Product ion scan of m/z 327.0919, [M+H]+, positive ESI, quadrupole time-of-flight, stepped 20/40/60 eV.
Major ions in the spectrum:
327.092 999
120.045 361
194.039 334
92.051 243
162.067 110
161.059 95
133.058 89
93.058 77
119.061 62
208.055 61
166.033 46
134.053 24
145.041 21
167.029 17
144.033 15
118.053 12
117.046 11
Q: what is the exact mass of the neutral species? 326.0837. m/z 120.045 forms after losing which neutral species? C9H9N3OS. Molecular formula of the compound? C16H14N4O2S. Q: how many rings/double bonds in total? 12. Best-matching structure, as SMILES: O=C(Nc1nc(-c2cccc(OC)c2)ns1)c1cccnc1C.
